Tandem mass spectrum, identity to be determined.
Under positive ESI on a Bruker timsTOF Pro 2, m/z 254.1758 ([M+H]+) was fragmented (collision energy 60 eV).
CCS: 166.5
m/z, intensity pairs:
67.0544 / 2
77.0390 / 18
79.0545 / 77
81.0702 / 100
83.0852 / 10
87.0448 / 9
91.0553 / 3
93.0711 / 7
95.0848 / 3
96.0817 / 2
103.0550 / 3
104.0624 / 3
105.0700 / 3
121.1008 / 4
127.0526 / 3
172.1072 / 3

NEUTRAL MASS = 253.1678
FRAGMENTS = 87.0448 C4H7O2+; 83.0852 C6H11+; 81.0702 C6H9+; 79.0545 C6H7+; 77.0390 C6H5+
FORMULA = C14H23NO3
RDBE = 4
GROUPS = amide, alcohol
SMILES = C1CC(O)(C(=O)NC2CC2C2CCCCC2)CO1
